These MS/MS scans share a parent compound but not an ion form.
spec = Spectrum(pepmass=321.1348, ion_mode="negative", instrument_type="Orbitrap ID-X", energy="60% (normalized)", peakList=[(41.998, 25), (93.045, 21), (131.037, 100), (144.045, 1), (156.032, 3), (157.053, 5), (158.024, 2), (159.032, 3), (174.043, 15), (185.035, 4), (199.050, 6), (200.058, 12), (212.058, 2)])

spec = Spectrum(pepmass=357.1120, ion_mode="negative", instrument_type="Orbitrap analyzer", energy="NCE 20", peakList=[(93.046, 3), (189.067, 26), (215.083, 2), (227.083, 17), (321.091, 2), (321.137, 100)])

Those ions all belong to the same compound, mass 322.1421 from 321.1348 as [M-H]-; 322.1426 from 357.1120 as [M+Cl]-.
1. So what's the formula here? C18H18N4O2
2. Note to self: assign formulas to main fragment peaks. from the [M+Cl]- precursor, 321.137 C18H17N4O2-; 227.083 C13H11N2O2-; 189.067 C10H9N2O2-; 93.046 C5H5N2-
3. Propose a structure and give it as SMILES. COc1ccc2cc(C(=O)NC3CN(c4ccccn4)C3)[nH]c2c1
4. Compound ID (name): 6-methoxy-N-[1-(pyridin-2-yl)azetidin-3-yl]-1H-indole-2-carboxamide
